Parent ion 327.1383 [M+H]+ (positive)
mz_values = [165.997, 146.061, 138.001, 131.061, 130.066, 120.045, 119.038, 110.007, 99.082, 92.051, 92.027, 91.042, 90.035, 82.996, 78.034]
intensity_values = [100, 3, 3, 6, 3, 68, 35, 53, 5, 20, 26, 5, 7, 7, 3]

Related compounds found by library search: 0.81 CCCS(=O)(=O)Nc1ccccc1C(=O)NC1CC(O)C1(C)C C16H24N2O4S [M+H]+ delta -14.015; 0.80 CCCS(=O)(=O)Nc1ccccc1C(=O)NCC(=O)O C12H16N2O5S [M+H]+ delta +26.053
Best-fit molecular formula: C15H22N2O4S
Structure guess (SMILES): c1(C(=O)NC(C)C2CCCO2)ccccc1NS(=O)(=O)CC
Instrument: Bruker timsTOF Pro 2
Which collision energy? 60 eV
Collision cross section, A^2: 169.3
